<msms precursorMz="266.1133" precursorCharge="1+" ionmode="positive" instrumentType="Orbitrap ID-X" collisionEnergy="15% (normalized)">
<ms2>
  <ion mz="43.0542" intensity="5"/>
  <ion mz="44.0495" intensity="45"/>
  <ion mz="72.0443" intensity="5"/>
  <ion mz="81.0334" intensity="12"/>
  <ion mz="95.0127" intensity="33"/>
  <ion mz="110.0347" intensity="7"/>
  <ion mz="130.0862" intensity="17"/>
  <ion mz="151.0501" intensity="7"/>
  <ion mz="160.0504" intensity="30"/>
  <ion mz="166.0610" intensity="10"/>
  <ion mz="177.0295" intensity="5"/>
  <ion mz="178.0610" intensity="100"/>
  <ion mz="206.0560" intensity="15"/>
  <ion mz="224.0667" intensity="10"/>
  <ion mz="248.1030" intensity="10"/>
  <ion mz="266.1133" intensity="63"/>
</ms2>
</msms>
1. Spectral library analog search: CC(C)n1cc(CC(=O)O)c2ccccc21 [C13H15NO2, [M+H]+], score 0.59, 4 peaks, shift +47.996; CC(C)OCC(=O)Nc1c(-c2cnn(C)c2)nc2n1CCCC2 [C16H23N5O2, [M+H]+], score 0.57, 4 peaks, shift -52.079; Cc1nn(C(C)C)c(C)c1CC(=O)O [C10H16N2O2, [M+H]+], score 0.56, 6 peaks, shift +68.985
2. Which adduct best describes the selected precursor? [M+H]+
3. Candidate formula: C12H15N3O4
4. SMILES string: CCCOCC(=O)NCc1noc(-c2ccco2)n1
